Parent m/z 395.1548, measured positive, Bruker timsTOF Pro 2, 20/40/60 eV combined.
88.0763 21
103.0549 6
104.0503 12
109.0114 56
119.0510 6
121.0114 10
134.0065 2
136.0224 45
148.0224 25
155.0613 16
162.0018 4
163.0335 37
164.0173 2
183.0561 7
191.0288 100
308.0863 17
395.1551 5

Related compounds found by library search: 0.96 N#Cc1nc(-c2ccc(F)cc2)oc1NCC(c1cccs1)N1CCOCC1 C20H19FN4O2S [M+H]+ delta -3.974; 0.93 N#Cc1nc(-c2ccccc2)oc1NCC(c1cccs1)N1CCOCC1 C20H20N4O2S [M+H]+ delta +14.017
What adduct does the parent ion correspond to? [M+H]+
What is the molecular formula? C21H22N4O2S
Peak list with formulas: 308.0863 C17H14N3OS+, 163.0335 C8H7N2S+, 155.0613 C10H7N2+, 148.0224 C8H6NS+, 136.0224 C7H6NS+, 121.0114 C7H5S+, 109.0114 C6H5S+, 88.0763 C4H10NO+
Losses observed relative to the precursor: C4H9NO (morpholine) to 308.0863
Unsaturation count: 13
Structure, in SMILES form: c1cc(-c2nc(C#N)c(NCC(c3cccs3)N3CCOCC3)o2)ccc1C
